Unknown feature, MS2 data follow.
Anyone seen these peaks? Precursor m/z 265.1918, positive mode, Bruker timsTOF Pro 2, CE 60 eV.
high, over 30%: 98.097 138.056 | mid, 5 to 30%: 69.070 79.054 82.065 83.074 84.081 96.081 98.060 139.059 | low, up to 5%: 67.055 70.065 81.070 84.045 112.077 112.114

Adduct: [M+H]+
Precursor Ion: C15H25N2O2+
Fragments: 138.056 C7H8NO2+, 98.097 C6H12N+, 98.060 C5H8NO+, 84.081 C5H10N+, 83.074 C5H9N+, 82.065 C5H8N+, 79.054 C6H7+, 69.070 C5H9+
Formula: C15H24N2O2
Groups: amide
Smiles: CCC1CCCN(C(=O)c2cc(C(C)C)on2)CC1
